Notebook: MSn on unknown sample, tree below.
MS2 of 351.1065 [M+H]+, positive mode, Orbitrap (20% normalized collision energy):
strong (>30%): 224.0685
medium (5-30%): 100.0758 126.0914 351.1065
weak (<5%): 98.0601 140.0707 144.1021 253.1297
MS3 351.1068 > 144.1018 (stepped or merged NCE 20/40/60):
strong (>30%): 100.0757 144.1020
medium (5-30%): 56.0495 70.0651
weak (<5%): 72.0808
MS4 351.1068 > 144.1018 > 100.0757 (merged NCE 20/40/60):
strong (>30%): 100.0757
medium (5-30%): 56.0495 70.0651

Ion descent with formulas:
C11H20N4O7P+ -(C4H6N3O5P)-> C7H14NO2+ -(C2H4O)-> C5H10NO+
{"formula": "C11H19N4O7P", "smiles": "Cc1ncc([N+](=O)[O-])n1CC(CN1CCOCC1)OP(=O)(O)O", "name": "Dextrorotation nimorazole phosphate ester"}
